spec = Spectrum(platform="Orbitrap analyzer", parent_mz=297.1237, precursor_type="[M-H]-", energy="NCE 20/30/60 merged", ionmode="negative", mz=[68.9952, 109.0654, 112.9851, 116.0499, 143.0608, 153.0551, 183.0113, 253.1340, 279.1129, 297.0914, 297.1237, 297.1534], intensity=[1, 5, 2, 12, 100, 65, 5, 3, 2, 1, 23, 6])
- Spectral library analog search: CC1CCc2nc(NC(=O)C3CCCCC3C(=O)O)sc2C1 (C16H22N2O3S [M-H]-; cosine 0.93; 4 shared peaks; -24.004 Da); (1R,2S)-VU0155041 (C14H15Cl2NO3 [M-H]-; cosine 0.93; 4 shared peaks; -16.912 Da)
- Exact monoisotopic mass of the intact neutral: 298.1317
- Candidate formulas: C11H19N6O2P (+0.9 ppm), C12H27ClN2S2 (+1.9 ppm), C17H18N2O3 (-2.6 ppm), C10H15FN8O2 (+2.6 ppm); 16 CHNOPSFCl formulas within 5 ppm
- What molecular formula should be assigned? C17H18N2O3
- Interpret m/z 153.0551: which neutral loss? C9H8N2
- Structure, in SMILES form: O=C(O)C1CCCCC1C(=O)Nc1cnc2ccccc2c1
